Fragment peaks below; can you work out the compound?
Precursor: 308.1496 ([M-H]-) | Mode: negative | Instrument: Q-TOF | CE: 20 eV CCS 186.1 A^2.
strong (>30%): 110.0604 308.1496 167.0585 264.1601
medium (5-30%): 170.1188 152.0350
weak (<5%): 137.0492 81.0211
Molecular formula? C16H23NO5
SMILES: Cc1oc(CNC(=O)COC2CCCC(C)C2)cc1C(=O)O
